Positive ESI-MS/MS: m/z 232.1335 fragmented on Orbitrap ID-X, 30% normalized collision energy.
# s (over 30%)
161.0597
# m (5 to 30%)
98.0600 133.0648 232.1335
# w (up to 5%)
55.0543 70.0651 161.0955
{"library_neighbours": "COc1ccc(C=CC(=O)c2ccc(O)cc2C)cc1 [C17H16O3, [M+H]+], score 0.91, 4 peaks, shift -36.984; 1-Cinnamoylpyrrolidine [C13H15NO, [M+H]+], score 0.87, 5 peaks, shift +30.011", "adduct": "[M+H]+", "candidate_formulas": "C14H17NO2 (+1.3 ppm), C7H17N7S (-1.7 ppm), C11H18FNO3 (-3.7 ppm), C9H18ClN5 (+5.0 ppm)", "formula": "C14H17NO2", "fragments": "161.0597 C10H9O2+, 133.0648 C9H9O+, 98.0600 C5H8NO+, 55.0543 C4H7+", "diagnostic_ions": "70.0651 = pyrrolinium (proline/pyrrolidine immonium)", "np_class": "Alkaloids / Lysine alkaloids / Piperidine alkaloids", "groups": "amide; methoxy; benzene ring; pyrrolidine", "smiles": "COc1ccc(C=CC(=O)N2CCCC2)cc1", "name": "Piperlotine A"}
